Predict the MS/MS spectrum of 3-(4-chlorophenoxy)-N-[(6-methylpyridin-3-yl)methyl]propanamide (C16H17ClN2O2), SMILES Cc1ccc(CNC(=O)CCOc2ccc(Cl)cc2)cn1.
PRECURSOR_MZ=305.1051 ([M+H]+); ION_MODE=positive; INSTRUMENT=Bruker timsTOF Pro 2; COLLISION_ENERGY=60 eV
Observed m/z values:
{"ions": [[77.0388, 171, "C6H5+"], [92.0497, 140, "C6H6N+"], [93.0573, 197, "C6H7N+"], [94.0652, 365, "C6H8N+"], [106.0654, 563, "C7H8N+"], [107.0732, 999, "C7H9N+"], [121.0765, 970, "C7H9N2+"], [149.0715, 142, "C8H9N2O+"]]}
